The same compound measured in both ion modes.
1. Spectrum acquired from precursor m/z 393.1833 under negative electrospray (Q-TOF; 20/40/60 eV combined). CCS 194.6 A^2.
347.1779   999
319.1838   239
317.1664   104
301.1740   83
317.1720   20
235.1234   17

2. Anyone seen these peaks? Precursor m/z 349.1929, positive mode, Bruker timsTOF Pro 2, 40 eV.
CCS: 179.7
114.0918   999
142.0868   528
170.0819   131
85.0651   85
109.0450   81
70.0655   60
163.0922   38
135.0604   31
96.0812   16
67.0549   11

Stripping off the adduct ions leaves 348.1851 from 393.1833 as [M+HCOO]-, 348.1856 from 349.1929 as [M+H]+.
Question: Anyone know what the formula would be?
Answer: C19H25FN2O3
Question: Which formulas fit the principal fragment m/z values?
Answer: from the [M+H]+ precursor, 170.0819 C8H12NO3+, 142.0868 C7H12NO2+, 114.0918 C6H12NO+, 109.0450 C7H6F+, 85.0651 C5H9O+
Question: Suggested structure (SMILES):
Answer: O=C(CN1CCCCC(O)C1=O)NCC1(Cc2ccc(F)cc2)CC1
